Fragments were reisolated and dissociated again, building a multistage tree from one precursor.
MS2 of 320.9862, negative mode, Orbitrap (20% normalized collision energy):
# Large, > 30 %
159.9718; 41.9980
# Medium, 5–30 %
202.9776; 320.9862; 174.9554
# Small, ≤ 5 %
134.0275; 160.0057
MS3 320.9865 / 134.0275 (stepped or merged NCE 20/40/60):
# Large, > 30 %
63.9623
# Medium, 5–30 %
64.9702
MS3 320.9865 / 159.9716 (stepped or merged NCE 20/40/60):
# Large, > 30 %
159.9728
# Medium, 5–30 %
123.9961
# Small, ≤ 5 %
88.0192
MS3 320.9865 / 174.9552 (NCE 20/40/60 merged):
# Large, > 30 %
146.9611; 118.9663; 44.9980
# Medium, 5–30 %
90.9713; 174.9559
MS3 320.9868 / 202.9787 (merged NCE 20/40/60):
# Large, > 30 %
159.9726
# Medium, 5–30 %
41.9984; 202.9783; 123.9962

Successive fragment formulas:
C11H11Cl2N2O3S-, minus C7H3Cl2NO gives C4H8NO2S-
C11H11Cl2N2O3S-, minus C4H6O2S gives C7H5Cl2N2O-
Adduct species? [M-H]-. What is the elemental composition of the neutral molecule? C11H12Cl2N2O3S. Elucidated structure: O=C(Nc1ccc(Cl)c(Cl)c1)NC1CCS(=O)(=O)C1.
